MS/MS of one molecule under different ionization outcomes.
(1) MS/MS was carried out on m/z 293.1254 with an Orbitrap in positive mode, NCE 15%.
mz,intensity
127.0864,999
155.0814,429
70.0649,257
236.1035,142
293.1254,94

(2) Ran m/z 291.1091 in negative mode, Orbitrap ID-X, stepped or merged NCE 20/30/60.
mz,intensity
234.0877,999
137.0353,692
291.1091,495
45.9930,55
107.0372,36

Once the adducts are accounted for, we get 292.1181 from 293.1254 as [M+H]+, 292.1164 from 291.1091 as [M-H]-.
1. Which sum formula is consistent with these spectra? C13H16N4O4
2. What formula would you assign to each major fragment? from the [M+H]+ precursor, 236.1035 C11H14N3O3+, 155.0814 C7H11N2O2+, 127.0864 C6H11N2O+, 70.0649 C4H8N+
3. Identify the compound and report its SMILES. NCC(=O)N1CCCC1C(=O)Nc1ccc([N+](=O)[O-])cc1
